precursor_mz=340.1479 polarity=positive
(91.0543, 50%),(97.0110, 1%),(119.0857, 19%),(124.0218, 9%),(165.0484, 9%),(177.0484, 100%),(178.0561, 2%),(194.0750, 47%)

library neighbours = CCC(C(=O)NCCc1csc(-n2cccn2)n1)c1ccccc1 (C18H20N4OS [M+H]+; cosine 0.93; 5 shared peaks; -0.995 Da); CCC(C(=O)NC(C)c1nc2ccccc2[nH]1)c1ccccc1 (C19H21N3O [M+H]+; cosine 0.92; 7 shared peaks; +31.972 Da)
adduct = [M+H]+
neutral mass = 339.1405
formula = C19H21N3OS
rdbe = 11
groups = amide, benzene ring, thiophene, imidazole
smiles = CCC(C(=O)NCCc1ncc(-c2cccs2)[nH]1)c1ccccc1
instrument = Orbitrap ID-X
collision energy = 45% (normalized)
